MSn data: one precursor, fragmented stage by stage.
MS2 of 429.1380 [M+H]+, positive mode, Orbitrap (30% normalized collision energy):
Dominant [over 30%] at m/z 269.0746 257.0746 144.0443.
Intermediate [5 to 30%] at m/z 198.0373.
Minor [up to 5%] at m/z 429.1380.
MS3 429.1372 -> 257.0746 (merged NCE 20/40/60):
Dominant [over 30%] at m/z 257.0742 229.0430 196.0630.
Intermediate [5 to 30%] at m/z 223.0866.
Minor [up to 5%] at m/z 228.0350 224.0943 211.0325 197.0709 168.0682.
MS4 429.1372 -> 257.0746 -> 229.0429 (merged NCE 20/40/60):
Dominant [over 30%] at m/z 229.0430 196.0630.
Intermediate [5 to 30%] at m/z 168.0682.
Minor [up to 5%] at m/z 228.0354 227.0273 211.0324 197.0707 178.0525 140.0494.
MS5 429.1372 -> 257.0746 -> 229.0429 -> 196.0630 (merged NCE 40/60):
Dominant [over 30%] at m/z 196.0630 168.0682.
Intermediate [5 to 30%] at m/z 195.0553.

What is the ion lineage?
C24H21N4O2S+ -(C10H8N2O)-> C14H13N2OS+ -(C2H4)-> C12H9N2OS+ -(HS)-> C12H8N2O+
formula	C24H20N4O2S
smiles	CCN1C(=O)c2cccnc2Sc2cc(CNC(=O)c3cccc4[nH]ccc34)ccc21
name	N-[(6-ETHYL-5-OXO-5,6-DIHYDROPYRIDO[2,3-B][1,5]BENZOTHIAZEPIN-9-YL)METHYL]-1H-INDOLE-4-CARBOXAMIDE
